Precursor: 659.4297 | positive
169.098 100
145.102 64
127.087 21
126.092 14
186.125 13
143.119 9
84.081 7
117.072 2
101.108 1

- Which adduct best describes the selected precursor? [2M+H]+
- From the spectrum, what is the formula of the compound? C19H27N3O2
- Annotate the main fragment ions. 186.125 C8H16N3O2+, 169.098 C8H13N2O2+, 145.102 C11H13+, 143.119 C7H15N2O+, 127.087 C6H11N2O+, 126.092 C7H12NO+, 84.081 C5H10N+
- Deduced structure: C(=O)(NC1CCN(C(C)=O)CC1)NC1CCCCc2ccccc21
- MS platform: Bruker timsTOF Pro 2
- Collision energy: 60 eV
- Collision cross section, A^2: 258.8
